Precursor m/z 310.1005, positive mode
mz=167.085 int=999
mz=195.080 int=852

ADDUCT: [M+H]+
FORMULA: C17H15N3OS
PRECURSOR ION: C17H16N3OS+
FRAGMENTS: 195.080 C14H11O+, 167.085 C13H11+
RDBE: 12
GROUPS: ketone; thioether; benzene ring
SMILES: Cn1cnnc1SCc1ccc(C(=O)c2ccccc2)cc1
INSTRUMENT: Orbitrap ID-X
COLLISION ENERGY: 30% (normalized)
